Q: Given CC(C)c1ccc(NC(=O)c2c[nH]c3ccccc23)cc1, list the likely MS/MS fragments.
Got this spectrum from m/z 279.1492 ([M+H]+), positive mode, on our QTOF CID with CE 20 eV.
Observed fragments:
279.150 100 C18H19N2O+
144.045 56 C9H6NO+
136.113 30 C9H14N+
94.066 20 C6H8N+
118.066 19 C8H8N+
237.102 10 C15H13N2O+
Ion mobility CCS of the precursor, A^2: 171.8
